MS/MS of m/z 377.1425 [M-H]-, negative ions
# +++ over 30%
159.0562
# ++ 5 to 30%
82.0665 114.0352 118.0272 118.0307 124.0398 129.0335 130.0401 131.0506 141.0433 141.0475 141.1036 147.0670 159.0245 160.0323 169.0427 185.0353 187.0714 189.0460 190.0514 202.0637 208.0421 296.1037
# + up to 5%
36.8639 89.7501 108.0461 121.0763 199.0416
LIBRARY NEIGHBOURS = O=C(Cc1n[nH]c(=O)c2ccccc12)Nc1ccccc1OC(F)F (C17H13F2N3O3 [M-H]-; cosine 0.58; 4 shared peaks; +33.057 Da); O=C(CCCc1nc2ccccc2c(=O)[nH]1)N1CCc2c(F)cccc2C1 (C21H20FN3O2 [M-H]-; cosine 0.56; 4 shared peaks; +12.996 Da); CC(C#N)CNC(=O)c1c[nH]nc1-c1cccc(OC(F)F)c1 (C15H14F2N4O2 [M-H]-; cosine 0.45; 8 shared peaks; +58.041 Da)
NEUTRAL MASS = 378.1503
CANDIDATE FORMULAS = C18H20F2N4O3 (-1.5 ppm), C18H23ClF4N2 (+3.1 ppm), C13H24ClFN8S (-5.1 ppm), C11H23ClN10OS (+8.5 ppm), C17H30O5S2 (-9.8 ppm); 113 CHNOPSFCl formulas within 10 ppm
FORMULA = C18H20F2N4O3
FRAGMENTS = 296.1037 C16H14N3O3-, 185.0353 C10H5N2O2-, 159.0562 C9H7N2O-, 147.0670 C7H7N4-, 141.1036 C7H13N2O-, 130.0401 C7H4N3-, 124.0398 C6H6NO2-, 82.0665 C5H8N-
NAME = 1-{3-[3-(difluoromethoxy)phenyl]-1H-pyrazole-4-carbonyl}-N-methylpiperidine-3-carboxamide
SMILES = CNC(=O)C1CCCN(C(=O)c2c[nH]nc2-c2cccc(OC(F)F)c2)C1
INSTRUMENT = Bruker timsTOF Pro 2
COLLISION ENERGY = 60 eV
CCS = 197.5
